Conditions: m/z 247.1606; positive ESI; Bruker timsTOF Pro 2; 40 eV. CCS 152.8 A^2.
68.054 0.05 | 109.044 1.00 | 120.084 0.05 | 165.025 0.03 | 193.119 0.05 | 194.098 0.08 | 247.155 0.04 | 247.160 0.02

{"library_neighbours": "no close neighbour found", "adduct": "[M+H-H2O]+", "candidate_formulas": "C15H21FN2O (+0.4 ppm), C13H26FO2P (-5.9 ppm), C8H18F2N8 (+6.2 ppm); 9 CHNOPSFCl formulas within 10 ppm", "formula": "C15H21FN2O", "fragments": "109.044 C7H6F+", "groups": "amide, primary amine, benzene ring, aryl fluoride", "smiles": "NCCCC(=O)N(Cc1ccccc1F)C1CCC1"}
